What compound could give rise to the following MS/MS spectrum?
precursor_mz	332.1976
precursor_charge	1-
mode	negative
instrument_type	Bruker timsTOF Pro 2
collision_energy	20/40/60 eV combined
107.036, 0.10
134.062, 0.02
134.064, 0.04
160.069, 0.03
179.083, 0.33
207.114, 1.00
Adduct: [M-H]-
Formula: C18H27N3O3
Smiles: c1(OCC)ccccc1NC(C)C(=O)NC(=O)NC1CCCCC1
